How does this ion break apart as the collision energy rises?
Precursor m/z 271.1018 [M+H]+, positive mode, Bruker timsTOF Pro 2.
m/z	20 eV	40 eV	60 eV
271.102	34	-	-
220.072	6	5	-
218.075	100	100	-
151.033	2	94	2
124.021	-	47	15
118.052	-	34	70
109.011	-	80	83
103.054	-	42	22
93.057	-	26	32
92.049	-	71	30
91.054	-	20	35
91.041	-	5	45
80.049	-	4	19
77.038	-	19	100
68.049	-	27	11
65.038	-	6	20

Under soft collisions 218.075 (C11H12N3S+) leads; under hard collisions 77.038 (C6H5+) leads.
Formula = C14H14N4S
Smiles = S(CCC#N)c1nc(C2CC2)n(-c2ccccc2)n1
Name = 3-[(5-cyclopropyl-1-phenyl-1H-1,2,4-triazol-3-yl)sulfanyl]propanenitrile
